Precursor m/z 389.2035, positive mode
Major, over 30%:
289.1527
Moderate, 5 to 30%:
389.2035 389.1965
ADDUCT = [M+Na]+
NEUTRAL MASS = 366.2155
CANDIDATE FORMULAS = C18H33F2O3P (+2.0 ppm), C17H32F2N2O2S (-2.7 ppm), C19H30N2O5 (-3.3 ppm), C17H35O6P (-7.8 ppm); 37 CHNOPSFCl formulas within 10 ppm
FORMULA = C19H30N2O5
RDBE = 6
SMILES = o1c(C(C)N2CCN(C(=O)OC(C)(C)C)C(C)C2)cc(C)c1C(=O)OC
INSTRUMENT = Bruker timsTOF Pro 2
COLLISION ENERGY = 20 eV
CCS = 190.5
